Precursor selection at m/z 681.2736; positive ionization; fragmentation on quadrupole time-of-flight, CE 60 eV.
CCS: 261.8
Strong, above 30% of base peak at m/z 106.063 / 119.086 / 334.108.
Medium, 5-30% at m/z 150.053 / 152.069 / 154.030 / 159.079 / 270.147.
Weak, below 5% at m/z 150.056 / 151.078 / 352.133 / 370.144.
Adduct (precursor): [2M+Na]+. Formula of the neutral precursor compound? C19H20FNO3. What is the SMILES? COc1ccc(CC(=O)N2CCCc3ccc(F)cc32)cc1OC.
